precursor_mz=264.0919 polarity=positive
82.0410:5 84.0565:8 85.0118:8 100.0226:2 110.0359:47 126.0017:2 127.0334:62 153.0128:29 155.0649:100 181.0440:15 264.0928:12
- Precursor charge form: [M+H]+
- Which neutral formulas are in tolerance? C6H16F2N3O4P (-0.1 ppm), C7H16ClF2N3O3 (-0.8 ppm), C11H13N5OS (+2.1 ppm); 19 CHNOPSFCl formulas within 10 ppm
- Formula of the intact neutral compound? C11H13N5OS
- What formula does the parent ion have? C11H14N5OS+
- Fragment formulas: 155.0649 C7H11N2S+, 127.0334 C5H7N2S+, 110.0359 C4H4N3O+
- From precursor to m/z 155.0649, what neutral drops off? C4H3N3O
- What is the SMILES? O=C(Nc1cc[nH]n1)Nc1nc(C2CCC2)cs1
- MS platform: Bruker timsTOF Pro 2
- Which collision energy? stepped 20/40/60 eV
- CCS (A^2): 158.3
